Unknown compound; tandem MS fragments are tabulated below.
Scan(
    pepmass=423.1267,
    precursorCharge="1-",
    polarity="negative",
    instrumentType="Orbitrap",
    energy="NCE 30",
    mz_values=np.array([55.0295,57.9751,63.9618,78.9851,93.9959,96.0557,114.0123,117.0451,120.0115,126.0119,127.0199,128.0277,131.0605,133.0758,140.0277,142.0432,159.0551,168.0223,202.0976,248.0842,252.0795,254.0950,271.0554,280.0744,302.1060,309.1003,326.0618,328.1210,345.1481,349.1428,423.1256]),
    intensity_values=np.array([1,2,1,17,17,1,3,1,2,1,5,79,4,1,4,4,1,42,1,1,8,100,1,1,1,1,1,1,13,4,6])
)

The [M-H]- assignment implies a neutral mass of 423.1267 + 1.0073 = 424.1340 Da.
Of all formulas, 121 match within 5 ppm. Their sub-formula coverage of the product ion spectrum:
C14H22F2N6O5S -0.2 ppm, 100%
C11H25N10O2PS2 -0.3 ppm, 100%
C19H25ClN4O3S +0.9 ppm, 100%
C18H25N4O4PS +1.3 ppm, 100%
C17H24N6O3S2 -2.7 ppm, 100%
Tie-break: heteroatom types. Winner C17H24N6O3S2 (-2.7 ppm, RDBE 9); runner-up C14H22F2N6O5S needs more element kinds.
Fragment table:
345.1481 C16H21N6OS-, loss of CH2O2S
142.0432 C5H8N3S-, loss of C12H15N3O3S
140.0277 C5H6N3S-, loss of C12H17N3O3S
131.0605 C8H7N2-, loss of C9H16N4O3S2
128.0277 C4H6N3S-, loss of C13H17N3O3S
93.9959 CH4NO2S-, loss of C16H19N5OS
78.9851 CH3O2S-, loss of C16H20N6OS
Fragment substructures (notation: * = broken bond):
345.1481 *N1CCN(c2ccccc2NC(=O)CSc2nnc(C)n2C)CC1
142.0432 *CSc1nnc(C)n1C
140.0277 *CSc1nnc(C)n1C
128.0277 *Sc1nnc(C)n1C
The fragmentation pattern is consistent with Cc1nnc(SCC(=O)Nc2ccccc2N2CCN(S(C)(=O)=O)CC2)n1C, formula C17H24N6O3S2.
